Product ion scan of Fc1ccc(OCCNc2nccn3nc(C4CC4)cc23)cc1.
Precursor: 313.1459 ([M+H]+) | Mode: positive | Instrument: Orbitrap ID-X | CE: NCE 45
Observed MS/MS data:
intense (> 30 %): 201.114 [C11H13N4+],174.090,135.079,134.071
moderate (5–30 %): 173.082 [C9H9N4+],187.098 [C10H11N4+],313.147 [C17H18FN4O+],146.071 [C8H8N3+],160.087 [C9H10N3+],120.056 [C6H6N3+],175.098 [C9H11N4+]
faint (≤ 5 %): 139.055 [C8H8FO+],159.080,158.071 [C9H8N3+],159.067 [C8H7N4+],107.060
